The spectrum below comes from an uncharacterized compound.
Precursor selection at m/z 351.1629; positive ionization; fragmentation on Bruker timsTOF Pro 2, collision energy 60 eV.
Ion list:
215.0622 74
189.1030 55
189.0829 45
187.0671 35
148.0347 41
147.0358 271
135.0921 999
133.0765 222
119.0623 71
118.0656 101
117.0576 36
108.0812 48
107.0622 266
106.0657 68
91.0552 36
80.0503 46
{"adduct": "[M+H]+", "formula": "C20H19FN4O", "smiles": "N#Cc1ccc(N2CCC(C(=O)N3CCCc4ncccc43)C2)c(F)c1"}
